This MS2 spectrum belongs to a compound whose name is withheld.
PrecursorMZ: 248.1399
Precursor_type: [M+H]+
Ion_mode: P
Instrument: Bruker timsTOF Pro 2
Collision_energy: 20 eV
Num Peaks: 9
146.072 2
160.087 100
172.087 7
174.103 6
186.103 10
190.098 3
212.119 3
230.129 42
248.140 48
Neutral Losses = H2O (water) to 230.129; C3H6O2 (C3H6O2 (methyl acetate or propionic acid)) to 174.103; C4H8O2 (C4H8O2) to 160.087
Formula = C13H17N3O2
Smiles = Cc1nc(N2CCOC(C(C)O)C2)ccc1C#N
Name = 6-[2-(1-hydroxyethyl)morpholin-4-yl]-2-methylpyridine-3-carbonitrile
